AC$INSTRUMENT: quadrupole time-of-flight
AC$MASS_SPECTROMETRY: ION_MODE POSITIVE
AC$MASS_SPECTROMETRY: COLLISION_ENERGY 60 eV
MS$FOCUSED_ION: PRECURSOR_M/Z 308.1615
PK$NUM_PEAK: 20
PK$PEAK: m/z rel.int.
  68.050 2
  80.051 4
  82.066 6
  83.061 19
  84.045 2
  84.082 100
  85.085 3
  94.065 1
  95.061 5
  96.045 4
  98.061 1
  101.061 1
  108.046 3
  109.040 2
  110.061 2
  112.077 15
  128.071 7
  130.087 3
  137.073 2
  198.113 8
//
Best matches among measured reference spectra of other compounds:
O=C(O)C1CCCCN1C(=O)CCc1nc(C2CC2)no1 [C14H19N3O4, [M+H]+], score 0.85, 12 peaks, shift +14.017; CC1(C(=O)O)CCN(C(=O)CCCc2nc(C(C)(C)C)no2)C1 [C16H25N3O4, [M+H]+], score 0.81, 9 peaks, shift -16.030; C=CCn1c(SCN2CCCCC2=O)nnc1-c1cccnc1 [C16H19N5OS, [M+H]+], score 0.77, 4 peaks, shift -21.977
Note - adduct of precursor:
[M+H]+
So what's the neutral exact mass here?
307.1532
MolecularFormula:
C15H21N3O4
What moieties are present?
carboxylic acid, amide, pyrrolidine
Assigned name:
1-[4-(3-cyclopropyl-1,2,4-oxadiazol-5-yl)butanoyl]-3-methylpyrrolidine-3-carboxylic acid
Which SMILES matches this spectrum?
CC1(C(=O)O)CCN(C(=O)CCCc2nc(C3CC3)no2)C1
